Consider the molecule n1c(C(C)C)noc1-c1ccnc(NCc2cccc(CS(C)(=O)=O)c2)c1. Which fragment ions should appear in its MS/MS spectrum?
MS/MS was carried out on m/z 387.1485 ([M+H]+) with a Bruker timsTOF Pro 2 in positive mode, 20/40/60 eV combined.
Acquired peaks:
103.055:8[C8H7+] 104.063:36[C8H8+] 183.048:25[C9H11O2S+] 241.098:8 265.109:13[C15H13N4O+] 266.116:7 308.164:10[C18H20N4O+] 387.149:100[C19H23N4O3S+]
Collision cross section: 195.7
